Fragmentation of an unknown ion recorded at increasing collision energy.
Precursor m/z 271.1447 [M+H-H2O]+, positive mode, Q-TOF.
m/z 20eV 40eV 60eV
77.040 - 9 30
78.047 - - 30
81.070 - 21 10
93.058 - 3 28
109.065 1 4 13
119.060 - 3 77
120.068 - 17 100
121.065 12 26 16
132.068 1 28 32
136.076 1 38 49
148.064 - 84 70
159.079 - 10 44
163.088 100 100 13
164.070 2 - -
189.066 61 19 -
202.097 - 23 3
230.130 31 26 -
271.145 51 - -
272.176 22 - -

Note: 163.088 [C9H11N2O+] is the top peak at low CE, replaced by 120.068 [C7H8N2+] once the energy is high.
Formula: C16H20N2O3
Smiles: COc1ccc(Cc2noc(CC3(O)CCCC3)n2)cc1
Name: 1-({3-[(4-methoxyphenyl)methyl]-1,2,4-oxadiazol-5-yl}methyl)cyclopentan-1-ol
